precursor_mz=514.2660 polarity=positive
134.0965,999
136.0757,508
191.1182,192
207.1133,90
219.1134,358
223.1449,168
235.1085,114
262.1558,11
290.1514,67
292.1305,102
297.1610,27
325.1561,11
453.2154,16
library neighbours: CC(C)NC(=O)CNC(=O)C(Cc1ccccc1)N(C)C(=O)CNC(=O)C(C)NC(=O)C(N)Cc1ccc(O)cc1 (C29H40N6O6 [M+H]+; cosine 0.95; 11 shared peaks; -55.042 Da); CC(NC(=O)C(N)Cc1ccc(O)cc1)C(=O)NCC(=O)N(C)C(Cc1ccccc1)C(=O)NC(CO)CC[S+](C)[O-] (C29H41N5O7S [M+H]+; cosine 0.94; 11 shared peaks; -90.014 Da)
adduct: [M+H]+
neutral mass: 513.2587
formula: C26H35N5O6
fragments: 223.1449 C12H19N2O2+, 219.1134 C12H15N2O2+, 191.1182 C11H15N2O+, 136.0757 C8H10NO+, 134.0965 C9H12N+
diagnostic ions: 136.0757 = tyrosine immonium
name: DAMGO
smiles: CC(NC(=O)C(N)Cc1ccc(O)cc1)C(=O)NCC(=O)N(C)C(Cc1ccccc1)C(=O)NCCO
instrument: Orbitrap ID-X
collision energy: 30% (normalized)
